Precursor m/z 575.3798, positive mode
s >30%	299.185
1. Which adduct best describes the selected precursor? [2M+Na]+
2. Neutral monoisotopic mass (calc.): 276.1950
3. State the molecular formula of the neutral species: C15H24N4O
4. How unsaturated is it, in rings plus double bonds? 6
5. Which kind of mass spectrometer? Bruker timsTOF Pro 2
6. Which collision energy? 40 eV
7. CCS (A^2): 242.0
